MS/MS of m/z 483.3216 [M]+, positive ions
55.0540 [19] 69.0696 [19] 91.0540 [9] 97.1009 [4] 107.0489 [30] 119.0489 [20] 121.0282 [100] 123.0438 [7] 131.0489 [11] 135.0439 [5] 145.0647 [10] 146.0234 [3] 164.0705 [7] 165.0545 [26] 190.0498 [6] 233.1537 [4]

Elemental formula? C29H43N2O4+
Which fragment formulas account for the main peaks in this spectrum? 145.0647 C10H9O+; 131.0489 C9H7O+; 121.0282 C7H5O2+; 119.0489 C8H7O+; 107.0489 C7H7O+; 91.0540 C7H7+; 69.0696 C5H9+; 55.0540 C4H7+
Functional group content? ester, amide, quaternary ammonium, benzene ring, long alkyl chain
Name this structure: Otilonium
Top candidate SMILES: CCCCCCCCOc1ccccc1C(=O)Nc1ccc(C(=O)OCC[N+](C)(CC)CC)cc1
Instrument: Orbitrap ID-X
Which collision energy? NCE 60%
